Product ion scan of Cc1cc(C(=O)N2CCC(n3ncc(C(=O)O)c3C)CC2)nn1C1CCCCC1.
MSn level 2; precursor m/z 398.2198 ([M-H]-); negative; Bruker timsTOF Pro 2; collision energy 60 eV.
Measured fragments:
dominant: 81.046 [C4H5N2-]
intermediate: 65.013 [C3HN2-] / 92.051 [C6H6N-] / 150.069 / 272.152 [C14H18N5O-]
